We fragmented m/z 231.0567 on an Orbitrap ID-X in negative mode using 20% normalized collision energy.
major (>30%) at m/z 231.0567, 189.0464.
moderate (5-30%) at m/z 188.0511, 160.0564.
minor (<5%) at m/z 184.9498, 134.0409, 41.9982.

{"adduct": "[M-H]-", "neutral_mass": "232.0648", "candidate_formulas": "C9H13ClF4 (-0.9 ppm), C15H8N2O (+1.4 ppm), C7H9F5N2O (+2.0 ppm), C12H9FN2O2 (-3.6 ppm), C7H12N4O3S (+4.2 ppm); 6 CHNOPSFCl formulas within 5 ppm", "formula": "C12H9FN2O2", "neutral_losses": "CHNO (isocyanic acid) to 188.0511", "class": "Indoles", "smiles": "c1c(F)ccc2[nH]cc(C3CC(=O)NC3=O)c12"}
